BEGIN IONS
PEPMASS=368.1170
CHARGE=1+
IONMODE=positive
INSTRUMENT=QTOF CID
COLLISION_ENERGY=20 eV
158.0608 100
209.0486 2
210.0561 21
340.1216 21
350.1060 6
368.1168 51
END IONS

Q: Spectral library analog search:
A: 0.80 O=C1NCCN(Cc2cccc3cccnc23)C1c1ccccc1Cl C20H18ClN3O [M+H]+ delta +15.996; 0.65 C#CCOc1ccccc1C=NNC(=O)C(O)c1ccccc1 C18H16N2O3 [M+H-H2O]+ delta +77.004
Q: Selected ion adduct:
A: [M+H]+
Q: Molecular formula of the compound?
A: C20H18ClN3O2
Q: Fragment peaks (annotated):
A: 340.1216 C19H19ClN3O+; 210.0561 C13H8NO2+; 158.0608 C10H8NO+
Q: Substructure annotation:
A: lactam; tertiary amine; benzene ring; pyridine; piperazine; aryl chloride
Q: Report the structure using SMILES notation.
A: O=C1NCCN(Cc2cc3ccccc3[nH]c2=O)C1c1ccccc1Cl
Q: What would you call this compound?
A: 3-{[2-(2-chlorophenyl)-3-oxopiperazin-1-yl]methyl}-1,2-dihydroquinolin-2-one
